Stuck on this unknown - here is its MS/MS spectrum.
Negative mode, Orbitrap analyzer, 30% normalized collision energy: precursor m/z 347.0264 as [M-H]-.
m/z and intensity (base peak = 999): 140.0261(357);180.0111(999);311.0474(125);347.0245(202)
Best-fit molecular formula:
C16H13ClN2O3S
Give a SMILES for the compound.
Cc1ccc(NC(=O)c2c(O)c3sccc3n(C)c2=O)c(Cl)c1
